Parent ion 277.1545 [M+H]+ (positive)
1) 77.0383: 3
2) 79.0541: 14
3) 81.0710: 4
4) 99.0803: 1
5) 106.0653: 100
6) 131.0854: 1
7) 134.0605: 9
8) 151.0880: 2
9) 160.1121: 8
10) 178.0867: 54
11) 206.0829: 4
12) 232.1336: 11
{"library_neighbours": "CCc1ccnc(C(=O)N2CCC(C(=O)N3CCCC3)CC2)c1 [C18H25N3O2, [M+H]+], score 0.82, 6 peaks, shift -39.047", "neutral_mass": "276.1474", "formula": "C15H20N2O3", "diagnostic_ions": "77.0383 = phenyl", "smiles": "CC(OCC1CC1)C(=O)NC(C(N)=O)c1ccccc1", "instrument": "Bruker timsTOF Pro 2", "collision_energy": "20/40/60 eV combined", "ccs": "163.4"}
